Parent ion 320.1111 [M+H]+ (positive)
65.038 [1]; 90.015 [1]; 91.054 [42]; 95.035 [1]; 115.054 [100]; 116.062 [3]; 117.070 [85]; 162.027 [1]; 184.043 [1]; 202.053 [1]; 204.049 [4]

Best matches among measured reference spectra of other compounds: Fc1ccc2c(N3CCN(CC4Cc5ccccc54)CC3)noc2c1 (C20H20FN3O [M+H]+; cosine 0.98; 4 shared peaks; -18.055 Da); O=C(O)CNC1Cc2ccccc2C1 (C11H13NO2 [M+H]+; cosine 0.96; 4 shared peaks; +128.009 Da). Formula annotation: C15H12F3N5. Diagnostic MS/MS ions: 91.054 = benzyl/tropylium. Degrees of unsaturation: 11. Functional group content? benzene ring, pyrimidine, trifluoromethyl. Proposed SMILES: FC(F)(F)c1cc(NCC2Cc3ccccc32)n2ncnc2n1. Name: N-({bicyclo[4.2.0]octa-1,3,5-trien-7-yl}methyl)-5-(trifluoromethyl)-[1,2,4]triazolo[1,5-a]pyrimidin-7-amine. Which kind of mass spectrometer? Orbitrap ID-X. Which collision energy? NCE 60%.
